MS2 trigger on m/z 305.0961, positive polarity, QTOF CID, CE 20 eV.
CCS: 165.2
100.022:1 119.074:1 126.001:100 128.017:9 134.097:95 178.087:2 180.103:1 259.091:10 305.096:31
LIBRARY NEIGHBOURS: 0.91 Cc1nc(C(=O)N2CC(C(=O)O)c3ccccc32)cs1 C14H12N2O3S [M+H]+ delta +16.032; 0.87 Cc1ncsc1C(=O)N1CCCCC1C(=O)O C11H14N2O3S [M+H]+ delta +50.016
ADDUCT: [M+H]+
CANDIDATE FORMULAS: C7H18ClFN6O2S (+1.2 ppm), C15H16N2O3S (+2.2 ppm), C16H9FN6 (+5.1 ppm), C10H16F4N2O2S (+6.5 ppm); 59 CHNOPSFCl formulas within 10 ppm
FORMULA: C15H16N2O3S
PRECURSOR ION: C15H17N2O3S+
FRAGMENTS: 259.091 C14H15N2OS+; 134.097 C9H12N+; 128.017 C5H6NOS+; 126.001 C5H4NOS+
NEUTRAL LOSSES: CH2O2 (formic acid (or H2O + CO)) to 259.091
SMILES: Cc1nscc1C(=O)N(C)C(Cc1ccccc1)C(=O)O
